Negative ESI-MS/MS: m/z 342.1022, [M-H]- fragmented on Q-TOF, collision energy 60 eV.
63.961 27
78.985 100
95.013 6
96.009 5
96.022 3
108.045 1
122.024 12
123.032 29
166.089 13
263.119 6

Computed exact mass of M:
343.1090
Formula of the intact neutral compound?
C15H21NO6S
What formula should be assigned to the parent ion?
C15H20NO6S-
Suggested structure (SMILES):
CC1(NC(=O)c2ccc(CS(C)(=O)=O)o2)CCCCC1C(=O)O
